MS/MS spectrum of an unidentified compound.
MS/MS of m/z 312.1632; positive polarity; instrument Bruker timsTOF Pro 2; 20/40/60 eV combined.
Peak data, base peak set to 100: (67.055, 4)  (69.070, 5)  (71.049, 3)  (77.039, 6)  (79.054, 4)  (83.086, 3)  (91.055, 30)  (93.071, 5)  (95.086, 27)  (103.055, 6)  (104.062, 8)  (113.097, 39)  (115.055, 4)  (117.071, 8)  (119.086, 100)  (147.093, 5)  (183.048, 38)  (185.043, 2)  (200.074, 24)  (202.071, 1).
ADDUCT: [M+H]+
FORMULA: C16H25NO3S
SMILES: C(C)(NS(=O)(=O)c1c(C)cc(C)cc1C)C1CCOCC1
